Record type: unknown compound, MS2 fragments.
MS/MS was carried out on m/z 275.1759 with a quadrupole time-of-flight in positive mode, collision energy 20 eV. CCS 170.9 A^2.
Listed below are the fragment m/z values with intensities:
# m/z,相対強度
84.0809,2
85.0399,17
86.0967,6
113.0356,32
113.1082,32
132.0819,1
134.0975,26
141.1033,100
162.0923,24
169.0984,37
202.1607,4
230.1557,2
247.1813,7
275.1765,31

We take [M+H]+, so the intact neutral weighs 275.1759 - 1.0073 = 274.1686 Da.
Within 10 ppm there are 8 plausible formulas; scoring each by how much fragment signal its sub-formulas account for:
C9H22N8S -0.7 ppm, 20%
C16H22N2O2 +1.8 ppm, 95%
C13H23FN2O3 -2.4 ppm, 75%
C11H23ClN6 +4.9 ppm, 11%
C9H19FN8O +7.4 ppm, 73%
On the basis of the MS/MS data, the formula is C16H22N2O2 (+1.8 ppm; 7 rings and double bonds).
Fragments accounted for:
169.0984 C8H13N2O2+, loss of C8H10
141.1033 C7H13N2O+, loss of C9H10O
134.0975 C9H12N+, loss of C7H11NO2
113.1082 C6H13N2+, loss of C10H10O2
113.0356 C4H5N2O2+, loss of C12H18
Assign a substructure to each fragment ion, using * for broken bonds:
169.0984 *C1NC(=O)C(CC(C)C)NC1=O
134.0975 *NC(*)c1ccc(C)c(C)c1
113.0356 *C1NC(=O)C(*)NC1=O
What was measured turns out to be c1cc(C2NC(=O)C(CC(C)C)NC2=O)cc(C)c1C, i.e. C16H22N2O2.
Any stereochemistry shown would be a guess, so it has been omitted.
